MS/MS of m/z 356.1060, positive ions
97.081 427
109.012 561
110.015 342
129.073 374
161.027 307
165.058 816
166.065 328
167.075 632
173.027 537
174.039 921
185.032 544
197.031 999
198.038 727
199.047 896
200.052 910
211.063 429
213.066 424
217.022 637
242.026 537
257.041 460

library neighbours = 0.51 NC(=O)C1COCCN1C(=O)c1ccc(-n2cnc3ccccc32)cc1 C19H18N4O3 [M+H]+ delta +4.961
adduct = [M+H]+
formula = C18H17N3O3S
name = 2-{2-[1-(oxan-4-yl)-1H-pyrazol-5-yl]ethenyl}-1,3-benzothiazole-6-carboxylic acid
smiles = C1CC(n2nccc2C=Cc2nc3ccc(C(=O)O)cc3s2)CCO1
instrument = Bruker timsTOF Pro 2
collision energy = 60 eV
ccs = 193.1
